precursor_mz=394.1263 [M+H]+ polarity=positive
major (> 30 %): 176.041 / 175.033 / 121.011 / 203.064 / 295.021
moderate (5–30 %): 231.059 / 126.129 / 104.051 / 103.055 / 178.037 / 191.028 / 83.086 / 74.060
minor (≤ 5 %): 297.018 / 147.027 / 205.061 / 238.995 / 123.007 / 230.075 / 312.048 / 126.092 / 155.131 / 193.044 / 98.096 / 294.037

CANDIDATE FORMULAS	C12H20ClF4N5O3 (-0.1 ppm), C18H23N3O3S2 (+2.4 ppm), C13H15F4N7O3 (+4.5 ppm); 141 CHNOPSFCl formulas within 10 ppm
FORMULA	C18H23N3O3S2
SMILES	CC(C(=O)NC1CCCCC1)S(=O)(=O)Cc1nnc(-c2ccccc2)s1
INSTRUMENT	Bruker timsTOF Pro 2
COLLISION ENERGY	40 eV
CCS	195.1
